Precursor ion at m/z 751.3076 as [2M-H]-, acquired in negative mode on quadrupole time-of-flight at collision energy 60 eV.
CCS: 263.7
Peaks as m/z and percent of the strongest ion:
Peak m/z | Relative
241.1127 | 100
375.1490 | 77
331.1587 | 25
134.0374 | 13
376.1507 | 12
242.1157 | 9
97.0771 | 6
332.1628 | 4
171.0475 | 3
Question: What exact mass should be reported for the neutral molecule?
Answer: 376.1569
Question: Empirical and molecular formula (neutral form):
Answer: C18H24N4O3S
Question: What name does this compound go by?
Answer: 4-({[4-(2-methylpropyl)-5-(morpholin-4-yl)-4H-1,2,4-triazol-3-yl]sulfanyl}methyl)benzoic acid
Question: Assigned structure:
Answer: CC(C)Cn1c(SCc2ccc(C(=O)O)cc2)nnc1N1CCOCC1
